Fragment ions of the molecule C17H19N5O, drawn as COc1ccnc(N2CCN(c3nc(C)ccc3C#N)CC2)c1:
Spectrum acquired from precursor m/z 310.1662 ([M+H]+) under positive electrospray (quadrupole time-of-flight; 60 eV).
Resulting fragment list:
90.034:242 92.050:465 93.021:267 107.062:185 108.045:999 108.069:502 117.045:294 118.053:143 119.061:359 133.077:305 134.075:237 136.064:165 143.061:138 151.087:589 159.079:203 160.087:522
Collision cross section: 174.0
